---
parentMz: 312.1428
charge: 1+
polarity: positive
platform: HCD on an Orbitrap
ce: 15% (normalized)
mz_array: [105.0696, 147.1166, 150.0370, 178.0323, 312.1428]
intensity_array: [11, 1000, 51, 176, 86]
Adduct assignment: [M+H]+
Possible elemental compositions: C9H22N5O5P (-1.1 ppm), C9H22FN7S2 (-2.2 ppm), C19H21NOS (+3.7 ppm), C9H19F2N7OS (+4.9 ppm); 13 CHNOPSFCl formulas within 5 ppm
Formula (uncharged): C19H21NOS
Q: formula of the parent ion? C19H22NOS+
Main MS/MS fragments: 178.0323 C9H8NOS+, 150.0370 C8H8NS+, 147.1166 C11H15+
Give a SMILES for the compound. CC(C)(C)c1ccc(CN2C(=O)CSc3ccccc32)cc1
